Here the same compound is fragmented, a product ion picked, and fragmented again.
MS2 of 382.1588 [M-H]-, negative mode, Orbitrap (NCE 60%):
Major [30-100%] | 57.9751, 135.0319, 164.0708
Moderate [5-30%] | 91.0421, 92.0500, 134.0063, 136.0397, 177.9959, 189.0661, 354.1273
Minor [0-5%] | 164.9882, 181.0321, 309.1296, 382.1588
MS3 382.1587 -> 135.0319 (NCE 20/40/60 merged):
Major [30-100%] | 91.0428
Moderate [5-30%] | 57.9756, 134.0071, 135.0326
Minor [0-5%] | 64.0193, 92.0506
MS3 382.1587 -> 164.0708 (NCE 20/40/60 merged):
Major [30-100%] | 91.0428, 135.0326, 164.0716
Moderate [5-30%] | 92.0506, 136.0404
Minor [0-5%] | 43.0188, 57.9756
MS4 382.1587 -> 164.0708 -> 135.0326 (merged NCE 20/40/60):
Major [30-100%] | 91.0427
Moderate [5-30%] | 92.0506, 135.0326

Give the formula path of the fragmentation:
C21H24N3O2S- -(C14H19N2S)-> C7H5NO2-
C21H24N3O2S- -(C12H14N2S)-> C9H10NO2- -(C2H5)-> C7H5NO2-
Formula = C21H25N3O2S
Smiles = CCOC(=O)c1ccc(NC(=S)N2CCN(Cc3ccccc3)CC2)cc1
